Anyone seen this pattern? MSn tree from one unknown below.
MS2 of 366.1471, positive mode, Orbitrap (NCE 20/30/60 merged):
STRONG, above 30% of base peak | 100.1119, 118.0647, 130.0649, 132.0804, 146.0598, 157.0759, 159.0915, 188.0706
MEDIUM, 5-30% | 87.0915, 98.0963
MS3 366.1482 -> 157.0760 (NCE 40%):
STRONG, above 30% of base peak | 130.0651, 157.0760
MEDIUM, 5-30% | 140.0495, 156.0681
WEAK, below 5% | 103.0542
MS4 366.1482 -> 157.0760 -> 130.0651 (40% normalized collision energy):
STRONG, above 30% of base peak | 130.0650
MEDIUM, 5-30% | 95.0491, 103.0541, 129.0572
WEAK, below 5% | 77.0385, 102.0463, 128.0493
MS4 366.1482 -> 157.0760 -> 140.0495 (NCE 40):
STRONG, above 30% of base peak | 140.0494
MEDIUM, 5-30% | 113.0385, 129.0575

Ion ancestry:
C17H24N3O4S+ -(C7H15NO4S)-> C10H9N2+ -(CHN)-> C9H8N+
C17H24N3O4S+ -(C7H15NO4S)-> C10H9N2+ -(H3N)-> C10H6N+
How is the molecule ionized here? [M+H]+
From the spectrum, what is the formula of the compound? C17H23N3O4S
In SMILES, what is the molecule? CC1CCN(S(=O)(=O)NC(Cc2c[nH]c3ccccc23)C(=O)O)CC1
